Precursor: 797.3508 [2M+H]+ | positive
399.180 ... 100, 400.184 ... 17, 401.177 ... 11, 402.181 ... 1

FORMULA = C18H27ClN4O4
INSTRUMENT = Bruker timsTOF Pro 2
COLLISION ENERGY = 20 eV
CCS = 258.2
